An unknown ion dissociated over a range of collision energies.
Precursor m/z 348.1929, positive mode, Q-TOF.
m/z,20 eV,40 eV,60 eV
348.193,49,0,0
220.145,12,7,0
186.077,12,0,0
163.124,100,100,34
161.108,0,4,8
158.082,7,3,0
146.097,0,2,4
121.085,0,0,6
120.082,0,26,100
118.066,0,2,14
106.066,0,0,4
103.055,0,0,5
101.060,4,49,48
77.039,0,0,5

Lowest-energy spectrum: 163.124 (C10H15N2+) on top. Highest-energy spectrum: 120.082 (C8H10N+) on top.
Q: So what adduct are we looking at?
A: [M+H]+
Q: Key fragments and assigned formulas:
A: 220.145 C12H18N3O+; 186.077 C8H12NO4+; 163.124 C10H15N2+; 120.082 C8H10N+; 118.066 C8H8N+; 101.060 C5H9O2+
Q: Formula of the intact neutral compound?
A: C18H25N3O4
Q: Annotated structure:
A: CC1OCCOC1C(=O)NCC(=O)N1CCN(c2ccccc2)CC1
Q: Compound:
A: rac-(2R,3R)-3-methyl-N-[2-oxo-2-(4-phenylpiperazin-1-yl)ethyl]-1,4-dioxane-2-carboxamide
